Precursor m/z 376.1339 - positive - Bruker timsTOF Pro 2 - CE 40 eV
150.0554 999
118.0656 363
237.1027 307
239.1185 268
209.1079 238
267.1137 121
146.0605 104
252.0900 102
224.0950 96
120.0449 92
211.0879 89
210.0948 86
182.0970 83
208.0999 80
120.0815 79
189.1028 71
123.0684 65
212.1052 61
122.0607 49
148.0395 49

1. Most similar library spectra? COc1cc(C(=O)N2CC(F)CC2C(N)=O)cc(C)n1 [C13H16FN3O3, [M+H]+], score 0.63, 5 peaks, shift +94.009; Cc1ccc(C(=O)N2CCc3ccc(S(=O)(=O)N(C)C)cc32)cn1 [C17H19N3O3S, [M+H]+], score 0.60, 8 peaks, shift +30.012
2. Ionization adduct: [M+H]+
3. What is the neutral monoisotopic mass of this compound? 375.1253
4. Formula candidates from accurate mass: C16H26NO5PS (-0.8 ppm), C18H19ClFN5O (+1.1 ppm), C10H20ClF6N5O (+1.5 ppm), C18H21N3O4S (+3.6 ppm), C13H21F4N3O3S (+7.1 ppm); 103 CHNOPSFCl formulas within 10 ppm
5. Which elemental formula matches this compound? C18H21N3O4S
6. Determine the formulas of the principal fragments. 267.1137 C16H15N2O2+; 252.0900 C15H12N2O2+; 239.1185 C15H15N2O+; 237.1027 C15H13N2O+; 209.1079 C14H13N2+; 150.0554 C8H8NO2+; 146.0605 C9H8NO+; 118.0656 C8H8N+
7. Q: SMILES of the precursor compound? CCNS(=O)(=O)c1ccc2c(c1)N(C(=O)Cc1ccc(OC)cn1)CC2
